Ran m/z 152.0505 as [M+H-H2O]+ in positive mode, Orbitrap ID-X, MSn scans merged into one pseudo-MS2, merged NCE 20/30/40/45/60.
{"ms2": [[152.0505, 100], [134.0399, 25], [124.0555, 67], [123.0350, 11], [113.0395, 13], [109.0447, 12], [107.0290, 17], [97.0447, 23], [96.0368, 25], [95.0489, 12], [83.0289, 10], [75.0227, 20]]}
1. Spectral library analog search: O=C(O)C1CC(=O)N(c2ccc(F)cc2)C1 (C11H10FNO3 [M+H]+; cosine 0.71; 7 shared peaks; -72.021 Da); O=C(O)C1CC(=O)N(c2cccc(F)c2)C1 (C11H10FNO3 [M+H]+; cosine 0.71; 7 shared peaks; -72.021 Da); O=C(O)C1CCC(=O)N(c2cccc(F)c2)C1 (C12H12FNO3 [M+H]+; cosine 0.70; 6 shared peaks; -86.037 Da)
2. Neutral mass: 169.0539
3. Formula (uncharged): C8H8FNO2
4. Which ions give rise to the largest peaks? 134.0399 C8H5FN+, 124.0555 C7H7FN+, 97.0447 C6H6F+, 96.0368 C6H5F+, 75.0227 C6H3+
5. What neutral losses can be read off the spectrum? H2O (water) to 134.0399; CO (carbon monoxide) to 124.0555
6. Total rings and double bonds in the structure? 5
7. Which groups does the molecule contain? carboxylic acid, aniline nitrogen, benzene ring, aryl fluoride
8. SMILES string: N(C)c1ccc(F)cc1C(=O)O
